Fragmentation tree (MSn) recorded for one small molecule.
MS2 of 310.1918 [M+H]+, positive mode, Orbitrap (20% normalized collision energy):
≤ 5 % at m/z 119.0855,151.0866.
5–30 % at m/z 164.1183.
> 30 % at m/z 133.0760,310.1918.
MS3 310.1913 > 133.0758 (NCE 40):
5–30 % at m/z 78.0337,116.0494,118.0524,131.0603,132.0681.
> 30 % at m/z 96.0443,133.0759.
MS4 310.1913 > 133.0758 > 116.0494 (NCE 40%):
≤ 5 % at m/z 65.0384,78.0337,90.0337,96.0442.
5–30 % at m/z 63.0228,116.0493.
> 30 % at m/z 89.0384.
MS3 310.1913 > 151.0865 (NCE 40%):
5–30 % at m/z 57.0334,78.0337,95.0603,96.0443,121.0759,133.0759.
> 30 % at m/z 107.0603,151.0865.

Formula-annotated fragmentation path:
C19H24N3O+ -(C11H15NO)-> C8H9N2+ -(H3N)-> C8H6N+
C19H24N3O+ -(C11H13N)-> C8H11N2O+
{"formula": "C19H23N3O", "smiles": "CCC(C(=O)N(C)C1CN(c2ccccn2)C1)c1ccccc1"}
